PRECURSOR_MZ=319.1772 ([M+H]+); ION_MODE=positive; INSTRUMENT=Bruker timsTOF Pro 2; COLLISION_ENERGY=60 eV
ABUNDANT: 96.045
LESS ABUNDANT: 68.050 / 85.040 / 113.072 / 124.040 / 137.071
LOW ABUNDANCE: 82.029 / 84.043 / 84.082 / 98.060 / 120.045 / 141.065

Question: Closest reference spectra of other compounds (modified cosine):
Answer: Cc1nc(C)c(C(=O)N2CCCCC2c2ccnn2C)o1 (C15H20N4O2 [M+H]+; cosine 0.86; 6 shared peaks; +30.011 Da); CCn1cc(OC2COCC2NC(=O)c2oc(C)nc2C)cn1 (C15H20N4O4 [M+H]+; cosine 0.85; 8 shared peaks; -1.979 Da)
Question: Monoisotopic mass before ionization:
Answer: 318.1692
Question: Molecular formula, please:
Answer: C16H22N4O3
Question: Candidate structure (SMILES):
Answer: c1nn(CC)cc1OC1CCCC1NC(=O)c1oc(C)nc1C
